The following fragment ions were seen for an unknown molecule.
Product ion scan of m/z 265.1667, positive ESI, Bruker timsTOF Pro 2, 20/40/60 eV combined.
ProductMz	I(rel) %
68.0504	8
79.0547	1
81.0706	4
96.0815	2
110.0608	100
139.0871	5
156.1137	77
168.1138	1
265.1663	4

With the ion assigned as [M+H]+, the free molecule has mass 265.1667 - 1.0073 = 264.1594.
At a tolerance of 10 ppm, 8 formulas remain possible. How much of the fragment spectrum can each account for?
C10H21FN4O3 -1.3 ppm, 97%
C13H20N4O2 +3.0 ppm, 100%
C8H21ClN8 +6.3 ppm, 46%
Top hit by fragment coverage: C13H20N4O2 [+3.0 ppm, RDBE 6]
The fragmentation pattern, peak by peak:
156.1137 C7H14N3O+, loss of C6H7NO
139.0871 C7H11N2O+, loss of C6H10N2O
110.0608 C6H8NO+, loss of C7H13N3O
68.0504 C4H6N+, loss of C9H15N3O2
Correct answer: Cc1noc(C)c1CNc1nnc(CCC(C)C)o1 with formula C13H20N4O2
